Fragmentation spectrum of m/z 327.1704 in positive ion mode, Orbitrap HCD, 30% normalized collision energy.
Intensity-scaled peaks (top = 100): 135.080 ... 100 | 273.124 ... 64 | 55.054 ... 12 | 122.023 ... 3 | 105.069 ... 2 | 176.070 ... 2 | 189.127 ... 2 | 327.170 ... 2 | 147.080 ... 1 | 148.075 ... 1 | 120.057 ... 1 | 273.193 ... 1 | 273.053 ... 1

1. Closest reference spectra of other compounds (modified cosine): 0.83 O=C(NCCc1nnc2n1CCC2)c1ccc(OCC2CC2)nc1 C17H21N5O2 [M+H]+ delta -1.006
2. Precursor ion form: [M+H]+
3. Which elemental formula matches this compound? C19H22N2O3
4. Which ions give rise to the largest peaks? 273.124 C15H17N2O3+; 135.080 C9H11O+; 55.054 C4H7+
5. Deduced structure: COc1ccccc1CCNC(=O)c1ccnc(OCC2CC2)c1
